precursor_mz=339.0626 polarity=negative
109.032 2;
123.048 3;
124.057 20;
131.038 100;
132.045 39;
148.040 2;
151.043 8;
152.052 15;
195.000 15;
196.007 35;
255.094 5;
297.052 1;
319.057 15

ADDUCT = [M-H]-
NEUTRAL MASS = 340.0693
CANDIDATE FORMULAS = C9H13F5N2O6 (+1.5 ppm), C15H14F2N2O3S (+1.6 ppm), C10H21Cl2F2N2O2P (+3.8 ppm), C12H12F4N2O5 (+4.8 ppm), C13H8N8O4 (+8.9 ppm); 116 CHNOPSFCl formulas within 10 ppm
FORMULA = C15H14F2N2O3S
PRECURSOR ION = C15H13F2N2O3S-
SMILES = CC(=O)Nc1cc(S(=O)(=O)Nc2cc(F)ccc2C)ccc1F
NAME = N-{2-fluoro-5-[(5-fluoro-2-methylphenyl)sulfamoyl]phenyl}acetamide
INSTRUMENT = Bruker timsTOF Pro 2
COLLISION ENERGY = 40 eV
CCS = 170.4
